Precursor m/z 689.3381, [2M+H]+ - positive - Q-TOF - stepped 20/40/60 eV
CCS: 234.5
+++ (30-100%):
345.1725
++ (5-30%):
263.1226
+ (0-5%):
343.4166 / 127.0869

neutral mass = 344.1649
precursor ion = C36H43F2N8O4+
fragments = 345.1725 C18H22FN4O2+; 127.0869 C6H11N2O+
formula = C18H21FN4O2
rdbe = 10
groups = amide, benzene ring, aryl fluoride
smiles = O=C(Cc1cccc(F)c1)N1CCCN(c2nc(C3CC3)no2)CC1
